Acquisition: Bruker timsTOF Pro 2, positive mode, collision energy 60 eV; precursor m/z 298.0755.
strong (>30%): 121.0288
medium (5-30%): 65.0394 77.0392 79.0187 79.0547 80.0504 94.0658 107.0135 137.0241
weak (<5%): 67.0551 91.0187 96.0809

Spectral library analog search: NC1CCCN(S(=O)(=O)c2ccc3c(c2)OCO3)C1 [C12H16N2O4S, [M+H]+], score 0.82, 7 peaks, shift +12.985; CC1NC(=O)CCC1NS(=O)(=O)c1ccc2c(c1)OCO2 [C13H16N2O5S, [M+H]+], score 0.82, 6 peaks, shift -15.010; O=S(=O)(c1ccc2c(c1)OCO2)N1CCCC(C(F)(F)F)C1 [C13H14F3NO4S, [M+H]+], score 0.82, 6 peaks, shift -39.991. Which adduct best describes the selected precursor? [M+H]+. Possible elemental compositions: C7H14F3NO8 (+3.6 ppm), C13H15NO5S (+3.8 ppm), C15H12N3O2P (+5.1 ppm), C6H15F3N3O5P (-6.5 ppm); 43 CHNOPSFCl formulas within 10 ppm. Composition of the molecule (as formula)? C13H15NO5S. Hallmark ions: 77.0392 = phenyl. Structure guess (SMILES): O=S(=O)(c1ccc2c(c1)OCO2)N1CC2C(CO)C2C1.
